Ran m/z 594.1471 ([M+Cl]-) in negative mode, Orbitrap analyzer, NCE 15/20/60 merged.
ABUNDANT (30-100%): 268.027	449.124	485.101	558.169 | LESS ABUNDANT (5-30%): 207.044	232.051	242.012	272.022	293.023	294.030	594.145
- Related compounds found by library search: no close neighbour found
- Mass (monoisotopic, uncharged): 559.1786
- Which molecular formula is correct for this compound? C30H27ClFN5O3
- What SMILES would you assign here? CC#CC(=NOCC1COCCN1)c1ccc2ncnc(Nc3ccc(OCc4cccc(F)c4)c(Cl)c3)c2c1
- Title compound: Epertinib
